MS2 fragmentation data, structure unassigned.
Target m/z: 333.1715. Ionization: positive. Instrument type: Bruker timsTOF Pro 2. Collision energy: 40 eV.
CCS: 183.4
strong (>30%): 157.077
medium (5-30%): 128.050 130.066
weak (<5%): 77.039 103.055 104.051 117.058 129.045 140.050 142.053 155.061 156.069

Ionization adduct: [M+H]+. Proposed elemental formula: C20H20N4O. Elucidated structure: NC(=O)C1Cc2ccccc2CN1Cc1cnn(-c2ccccc2)c1.
